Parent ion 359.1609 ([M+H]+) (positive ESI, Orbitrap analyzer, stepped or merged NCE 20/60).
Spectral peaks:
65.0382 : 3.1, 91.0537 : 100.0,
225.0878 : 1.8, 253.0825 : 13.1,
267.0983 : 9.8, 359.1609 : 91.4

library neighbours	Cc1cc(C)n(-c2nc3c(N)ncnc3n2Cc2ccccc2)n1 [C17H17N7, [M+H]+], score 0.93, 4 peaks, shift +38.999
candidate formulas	C11H24ClFN6O4 (+1.3 ppm), C20H18N6O (-1.6 ppm), C17H27FN2OS2 (-3.5 ppm); 36 CHNOPSFCl formulas within 5 ppm
formula	C20H18N6O
neutral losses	C7H8 (toluene) to 267.0983
diagnostic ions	91.0537 = benzyl/tropylium
smiles	N(Cc1ccccc1)c1nc(Nc2ccc(OC)cc2)nc2nccnc12
